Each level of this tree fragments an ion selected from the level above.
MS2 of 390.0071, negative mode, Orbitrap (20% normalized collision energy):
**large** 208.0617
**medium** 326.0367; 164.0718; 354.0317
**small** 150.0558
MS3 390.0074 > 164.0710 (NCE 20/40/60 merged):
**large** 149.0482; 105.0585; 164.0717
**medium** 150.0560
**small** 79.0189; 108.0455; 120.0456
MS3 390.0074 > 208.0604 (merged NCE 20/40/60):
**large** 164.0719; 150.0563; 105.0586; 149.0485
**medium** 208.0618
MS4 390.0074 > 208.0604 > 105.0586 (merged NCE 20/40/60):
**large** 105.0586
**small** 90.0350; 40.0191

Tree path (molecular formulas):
C16H15Cl3NO4- -(C7H5Cl3O2)-> C9H10NO2-
C16H15Cl3NO4- -(C6H5Cl3)-> C10H10NO4- -(C3H3O4)-> C7H7N-
Adduct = [M+Cl]-
Formula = C16H15Cl2NO4
Smiles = COC(=O)C1=C(C)NC(C)=C(C(=O)O)C1c1cccc(Cl)c1Cl
